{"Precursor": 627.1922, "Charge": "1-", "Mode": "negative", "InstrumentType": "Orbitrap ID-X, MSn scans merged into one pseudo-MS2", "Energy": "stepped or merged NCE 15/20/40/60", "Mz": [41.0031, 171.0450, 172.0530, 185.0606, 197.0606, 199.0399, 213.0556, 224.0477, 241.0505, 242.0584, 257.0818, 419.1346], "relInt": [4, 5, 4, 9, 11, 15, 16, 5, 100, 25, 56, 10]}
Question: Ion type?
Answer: [M+HCOO]-
Question: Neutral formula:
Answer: C27H34O14
Question: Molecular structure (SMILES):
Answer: COc1cc(C=Cc2cc(O)cc(OC3OC(CO)C(O)C(O)C3O)c2)ccc1OC1OC(CO)C(O)C(O)C1O
Question: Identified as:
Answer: Gnetifolin K
Question: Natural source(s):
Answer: Gnetum gnemon
